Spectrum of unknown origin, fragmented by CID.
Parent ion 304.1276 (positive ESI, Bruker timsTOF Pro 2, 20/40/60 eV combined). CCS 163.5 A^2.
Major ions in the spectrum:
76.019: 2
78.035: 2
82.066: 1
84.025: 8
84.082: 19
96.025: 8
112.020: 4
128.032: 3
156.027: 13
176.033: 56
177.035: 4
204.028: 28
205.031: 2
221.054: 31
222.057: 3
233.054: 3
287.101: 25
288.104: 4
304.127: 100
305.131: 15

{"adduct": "[M+H]+", "neutral_mass": "303.1195", "fragments": "287.101 C13H14F3N2O2+; 221.054 C8H8F3N2O2+; 204.028 C8H5F3NO2+; 176.033 C7H5F3NO+; 84.082 C5H10N+", "formula": "C13H16F3N3O2", "smiles": "O(CC(F)(F)F)c1cccnc1C(=O)N1CCC(N)CC1"}
